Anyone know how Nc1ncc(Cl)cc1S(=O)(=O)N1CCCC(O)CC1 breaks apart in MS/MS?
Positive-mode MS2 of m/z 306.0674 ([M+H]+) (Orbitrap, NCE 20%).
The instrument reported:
**S (> 30 %)** 96.0808,114.0914,288.0571,306.0675
**M (5–30 %)** 81.0699,84.0808,97.0887,98.0964,192.9835,208.9787,219.9945,234.0102
**W (≤ 5 %)** 69.0699,204.9838
